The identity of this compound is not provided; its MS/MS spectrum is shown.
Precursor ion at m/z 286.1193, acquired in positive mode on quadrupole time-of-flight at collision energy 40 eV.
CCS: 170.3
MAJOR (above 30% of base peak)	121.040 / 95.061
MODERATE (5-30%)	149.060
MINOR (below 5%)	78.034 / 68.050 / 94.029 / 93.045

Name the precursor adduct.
[M+H]+
m/z 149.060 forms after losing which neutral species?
C6H7N3O
Molecular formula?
C15H15N3O3
What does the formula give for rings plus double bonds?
10
Which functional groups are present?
urea, benzene ring, pyridine
Compound:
3-[(2,3-dihydro-1,4-benzodioxin-6-yl)methyl]-1-(pyridin-3-yl)urea
Give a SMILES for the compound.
O=C(NCc1ccc2c(c1)OCCO2)Nc1cccnc1
